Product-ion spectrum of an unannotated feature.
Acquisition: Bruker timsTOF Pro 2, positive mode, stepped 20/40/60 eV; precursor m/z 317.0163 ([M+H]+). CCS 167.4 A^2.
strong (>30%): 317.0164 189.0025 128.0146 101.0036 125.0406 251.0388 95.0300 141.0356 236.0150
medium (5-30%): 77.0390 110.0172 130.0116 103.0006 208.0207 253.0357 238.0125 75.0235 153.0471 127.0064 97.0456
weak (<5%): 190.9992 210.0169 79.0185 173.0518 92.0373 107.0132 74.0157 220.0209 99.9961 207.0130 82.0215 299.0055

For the [M+H]+ case the neutral comes to 317.0163 - 1.0073 = 316.0090 Da.
Taking C12H10ClFN2O3S from the 96 candidates at 10 ppm (+1.8 ppm error, RDBE 8).
What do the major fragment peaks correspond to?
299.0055 C12H9ClFN2O2S+, loss of water (H2O)
189.0025 C7H6FO3S+, loss of C5H5ClN2
125.0406 C7H6FO+, loss of C5H5ClN2O2S
97.0456 C6H6F+, loss of C6H5ClN2O3S
95.0300 C6H4F+, loss of C6H7ClN2O3S
92.0373 C5H4N2+, loss of C7H7ClFO3S
82.0215 C5H3F+, loss of C7H8ClN2O3S
77.0390 C6H5+, loss of C6H6ClFN2O3S; phenyl
74.0157 C6H2+, loss of C6H9ClFN2O3S
The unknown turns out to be N-(5-chloropyridin-2-yl)-4-fluoro-3-methoxybenzene-1-sulfonamide; its formula is C12H10ClFN2O3S and its SMILES is COc1cc(S(=O)(=O)Nc2ccc(Cl)cn2)ccc1F.
